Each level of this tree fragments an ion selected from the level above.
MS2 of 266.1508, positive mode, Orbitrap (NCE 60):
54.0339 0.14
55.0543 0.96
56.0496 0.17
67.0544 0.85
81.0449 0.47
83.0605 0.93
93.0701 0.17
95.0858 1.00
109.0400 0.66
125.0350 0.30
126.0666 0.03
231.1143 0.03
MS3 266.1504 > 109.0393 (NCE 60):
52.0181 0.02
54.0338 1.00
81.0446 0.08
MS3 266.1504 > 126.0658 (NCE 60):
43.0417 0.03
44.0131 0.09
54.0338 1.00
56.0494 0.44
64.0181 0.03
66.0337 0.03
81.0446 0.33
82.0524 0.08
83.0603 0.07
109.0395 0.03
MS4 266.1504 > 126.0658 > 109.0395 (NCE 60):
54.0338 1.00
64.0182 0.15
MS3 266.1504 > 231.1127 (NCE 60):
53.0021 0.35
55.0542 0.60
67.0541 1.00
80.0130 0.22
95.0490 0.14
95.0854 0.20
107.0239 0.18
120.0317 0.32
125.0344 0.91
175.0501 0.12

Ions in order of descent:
C13H20N3O3+ -(C8H15NO2)-> C5H5N2O+
C13H20N3O3+ -(C8H12O2)-> C5H8N3O+ -(H3N)-> C5H5N2O+
C13H20N3O3+ -(H5NO)-> C13H15N2O2+
{"adduct": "[M+H]+", "formula": "C13H19N3O3", "smiles": "CCC1CC(C(=O)Nc2c[nH]c(C(N)=O)c2)CCO1"}
